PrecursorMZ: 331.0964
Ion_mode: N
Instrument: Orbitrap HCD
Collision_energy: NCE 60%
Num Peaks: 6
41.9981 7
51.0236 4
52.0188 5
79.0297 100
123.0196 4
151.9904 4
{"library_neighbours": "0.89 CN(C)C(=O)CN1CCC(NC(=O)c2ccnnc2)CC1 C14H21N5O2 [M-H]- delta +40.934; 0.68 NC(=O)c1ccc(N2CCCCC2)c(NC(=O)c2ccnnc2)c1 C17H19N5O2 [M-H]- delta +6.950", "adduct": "[M-H]-", "neutral_mass": "332.1040", "formula": "C16H17ClN4O2", "smiles": "c1nnccc1C(=O)Nc1ccc(C(=O)NCC(C)C)c(Cl)c1"}
